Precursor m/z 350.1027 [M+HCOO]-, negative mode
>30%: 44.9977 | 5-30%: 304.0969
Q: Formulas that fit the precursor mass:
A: C14H16ClN5O (+0.5 ppm), C13H16N5O2P (+1.1 ppm), C17H17F2NS (-1.6 ppm), C11H17ClFN5O2 (-3.2 ppm), C12H21ClN3O2P (-4.9 ppm); 24 CHNOPSFCl formulas within 5 ppm
Q: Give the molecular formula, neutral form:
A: C14H16ClN5O
Q: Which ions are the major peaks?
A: 304.0969 C14H15ClN5O-
Q: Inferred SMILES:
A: n1nccn1CC1CN(C(=O)NCc2ccc(Cl)cc2)C1
Q: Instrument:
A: Orbitrap ID-X
Q: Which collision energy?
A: NCE 20
